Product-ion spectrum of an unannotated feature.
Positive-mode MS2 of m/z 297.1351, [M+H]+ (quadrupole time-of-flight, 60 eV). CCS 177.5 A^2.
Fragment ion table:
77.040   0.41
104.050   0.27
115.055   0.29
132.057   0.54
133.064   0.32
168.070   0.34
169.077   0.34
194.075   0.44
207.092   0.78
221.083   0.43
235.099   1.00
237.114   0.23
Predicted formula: C16H16N4O2
Substructures: amide; methoxy; benzene ring; pyridine; pyrazole
Proposed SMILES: c1nc2[nH]nc(C)c2cc1NC(=O)C(OC)c1ccccc1
